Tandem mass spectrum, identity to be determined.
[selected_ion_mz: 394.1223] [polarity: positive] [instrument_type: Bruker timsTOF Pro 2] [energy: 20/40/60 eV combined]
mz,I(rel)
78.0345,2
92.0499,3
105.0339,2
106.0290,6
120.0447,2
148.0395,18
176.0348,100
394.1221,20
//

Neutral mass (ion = [M+H]+): 394.1223 - 1.0073 = 393.1150 Da.
Accurate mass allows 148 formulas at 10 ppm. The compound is C21H19N3O3S (+0.8 ppm, 14 rings plus double bonds).
Annotated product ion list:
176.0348 C9H6NO3+, loss of C12H14N2S
148.0395 C8H6NO2+, loss of C13H14N2OS
106.0290 C6H4NO+, loss of C15H16N2O2S
92.0499 C6H6N+, loss of C15H14N2O3S
Each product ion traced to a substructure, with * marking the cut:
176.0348 *C(=O)c1ccc2c(c1)NC(=O)CO2
148.0395 *c1ccc2c(c1)NC(=O)CO2
Annotation: O=C1COc2ccc(C(=O)N3CCC(c4nc5ccccc5s4)CC3)cc2N1, C21H19N3O3S
